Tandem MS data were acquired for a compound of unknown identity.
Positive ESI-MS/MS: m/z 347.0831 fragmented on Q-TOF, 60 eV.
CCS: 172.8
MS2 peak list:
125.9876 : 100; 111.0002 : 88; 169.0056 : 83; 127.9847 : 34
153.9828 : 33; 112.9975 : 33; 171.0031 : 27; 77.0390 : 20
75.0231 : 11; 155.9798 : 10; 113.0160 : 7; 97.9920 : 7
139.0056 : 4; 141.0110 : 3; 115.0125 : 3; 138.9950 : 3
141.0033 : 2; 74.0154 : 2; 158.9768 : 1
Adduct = [M+H]+
Formula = C14H19ClN2O4S
Groups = amide; methoxy; sulfonamide; benzene ring; piperidine; aryl chloride
Smiles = c1cc(OC)c(C(=O)N2CCCC(CS(N)(=O)=O)C2)cc1Cl
